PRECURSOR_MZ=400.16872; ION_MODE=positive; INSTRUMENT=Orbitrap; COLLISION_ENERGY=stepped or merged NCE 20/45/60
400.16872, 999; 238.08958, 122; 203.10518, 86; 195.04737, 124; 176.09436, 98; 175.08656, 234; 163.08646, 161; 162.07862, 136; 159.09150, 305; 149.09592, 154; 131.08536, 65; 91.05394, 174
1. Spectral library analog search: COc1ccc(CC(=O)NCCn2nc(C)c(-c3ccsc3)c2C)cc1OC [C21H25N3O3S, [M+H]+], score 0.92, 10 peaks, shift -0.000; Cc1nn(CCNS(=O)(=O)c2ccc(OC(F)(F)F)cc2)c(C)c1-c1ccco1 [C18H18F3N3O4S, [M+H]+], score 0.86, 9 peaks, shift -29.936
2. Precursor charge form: [M+H]+
3. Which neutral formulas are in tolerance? C19H27F2N3S2 (0.0 ppm), C20H27ClFNO4 (+0.4 ppm), C21H25N3O3S (-0.5 ppm), C14H25N9OS2 (-2.3 ppm); 55 CHNOPSFCl formulas within 5 ppm
4. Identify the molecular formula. C21H25N3O3S
5. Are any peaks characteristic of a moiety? 91.05394 = benzyl/tropylium
6. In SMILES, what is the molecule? Cc1nn(CCNS(=O)(=O)c2ccc3c(c2)CCCC3)c(C)c1-c1ccco1
